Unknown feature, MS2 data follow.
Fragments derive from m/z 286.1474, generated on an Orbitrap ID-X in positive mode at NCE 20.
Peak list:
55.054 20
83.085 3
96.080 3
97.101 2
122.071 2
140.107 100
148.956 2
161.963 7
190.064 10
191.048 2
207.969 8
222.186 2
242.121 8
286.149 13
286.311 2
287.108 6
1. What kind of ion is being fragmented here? [M+H-H2O]+
2. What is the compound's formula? C14H25NO4S
3. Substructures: carboxylic acid, sulfonamide, piperidine
4. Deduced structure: O=C(O)CCC1CCCN(S(=O)(=O)CCC2CCC2)C1
